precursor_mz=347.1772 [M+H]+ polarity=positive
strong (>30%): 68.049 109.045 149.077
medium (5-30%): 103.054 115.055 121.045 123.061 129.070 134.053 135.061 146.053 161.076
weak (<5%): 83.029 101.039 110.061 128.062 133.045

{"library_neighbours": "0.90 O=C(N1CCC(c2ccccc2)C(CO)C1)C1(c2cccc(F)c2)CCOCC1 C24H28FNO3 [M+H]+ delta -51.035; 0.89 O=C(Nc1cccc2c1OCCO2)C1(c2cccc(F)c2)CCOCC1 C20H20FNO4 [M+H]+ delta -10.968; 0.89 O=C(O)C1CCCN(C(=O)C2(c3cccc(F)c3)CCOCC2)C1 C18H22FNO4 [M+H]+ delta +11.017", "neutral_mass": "346.1693", "formula": "C19H23FN2O3", "precursor_ion": "C19H24FN2O3+", "fragments": "149.077 C10H10F+; 146.053 C10H7F+; 135.061 C9H8F+; 123.061 C8H8F+; 121.045 C8H6F+; 109.045 C7H6F+; 103.054 C8H7+; 68.049 C4H6N+", "smiles": "c1(C)onc(C)c1CN(C)C(=O)C1(c2cccc(F)c2)CCOCC1", "instrument": "Bruker timsTOF Pro 2", "collision_energy": "60 eV", "ccs": "178.5"}
